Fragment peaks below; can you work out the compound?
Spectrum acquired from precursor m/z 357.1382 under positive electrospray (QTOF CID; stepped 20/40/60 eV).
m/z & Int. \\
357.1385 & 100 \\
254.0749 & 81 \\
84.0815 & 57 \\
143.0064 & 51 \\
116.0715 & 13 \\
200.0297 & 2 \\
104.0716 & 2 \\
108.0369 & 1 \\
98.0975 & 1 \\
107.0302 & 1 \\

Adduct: [M+H]+. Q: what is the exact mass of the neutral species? 356.1303. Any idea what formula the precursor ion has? C17H23ClFN2O3+. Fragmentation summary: 254.0749 C13H14ClFNO+, 143.0064 C7H5ClF+, 116.0715 C5H10NO2+, 84.0815 C5H10N+. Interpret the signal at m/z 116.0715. C5H10NO2+. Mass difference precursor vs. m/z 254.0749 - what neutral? C4H9NO2. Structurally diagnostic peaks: 84.0815 = tetrahydropyridinium (piperidine type). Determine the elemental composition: C17H22ClFN2O3. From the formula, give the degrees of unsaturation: 7. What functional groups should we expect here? carboxylic acid; amide; tertiary amine; benzene ring; piperidine; aryl fluoride; aryl chloride. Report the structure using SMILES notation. O=C(Cc1ccc(F)cc1Cl)N1CCC(N(CC)CC(=O)O)CC1.
